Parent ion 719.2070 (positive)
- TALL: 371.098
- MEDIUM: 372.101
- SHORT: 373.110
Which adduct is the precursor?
[2M+Na]+
Give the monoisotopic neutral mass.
348.1086
Proposed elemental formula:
C18H15F3N2O2
MS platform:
Bruker timsTOF Pro 2
Energy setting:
60 eV
Collision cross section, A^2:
250.2
